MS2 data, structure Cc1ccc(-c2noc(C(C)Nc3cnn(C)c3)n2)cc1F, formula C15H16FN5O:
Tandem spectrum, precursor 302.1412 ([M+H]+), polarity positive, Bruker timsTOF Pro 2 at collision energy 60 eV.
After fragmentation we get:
(77.0391,0.09)[C6H5+] (80.0502,0.10) (81.0454,0.24) (82.0529,0.24)[C4H6N2+] (83.0297,0.56) (83.0610,0.74)[C4H7N2+] (89.0392,0.07) (95.0610,0.22) (96.0688,0.12) (97.0456,0.19)[C6H6F+] (97.0767,0.22) (108.0558,0.11)[C5H6N3+] (109.0455,1.00)[C7H6F+] (110.0717,0.13)[C5H8N3+] (124.0876,0.30) (149.0513,0.29)[C8H6FN2+]
CCS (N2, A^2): 180.6
